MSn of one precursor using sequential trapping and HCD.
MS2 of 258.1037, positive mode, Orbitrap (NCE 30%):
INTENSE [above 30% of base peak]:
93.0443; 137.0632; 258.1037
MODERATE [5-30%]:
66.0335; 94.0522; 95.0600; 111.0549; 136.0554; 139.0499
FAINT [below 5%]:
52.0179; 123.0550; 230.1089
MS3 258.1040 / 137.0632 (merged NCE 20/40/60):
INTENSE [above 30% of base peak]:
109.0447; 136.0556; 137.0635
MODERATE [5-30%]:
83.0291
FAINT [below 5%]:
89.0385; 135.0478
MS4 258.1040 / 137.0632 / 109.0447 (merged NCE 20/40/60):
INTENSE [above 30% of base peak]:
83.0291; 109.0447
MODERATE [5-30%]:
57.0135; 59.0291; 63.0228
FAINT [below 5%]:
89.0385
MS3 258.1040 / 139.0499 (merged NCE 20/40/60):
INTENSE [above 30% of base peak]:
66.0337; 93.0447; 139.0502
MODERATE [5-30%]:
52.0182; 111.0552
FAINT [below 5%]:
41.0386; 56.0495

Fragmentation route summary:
C14H13FN3O+, minus C6H5N2O gives C8H8FN+, minus CH2N gives C7H6F+
Adduct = [M+H]+
Formula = C14H12FN3O
Smiles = Cc1cc(C(=O)N2CCc3cc(F)ccc32)ncn1
